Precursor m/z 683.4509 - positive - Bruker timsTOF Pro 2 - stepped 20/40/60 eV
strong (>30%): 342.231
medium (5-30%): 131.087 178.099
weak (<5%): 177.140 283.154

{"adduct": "[2M+H]+", "formula": "C19H27N5O", "smiles": "CC(C)Nc1cccc(CNC(=O)N2CCCc3c(cnn3C)C2)c1"}
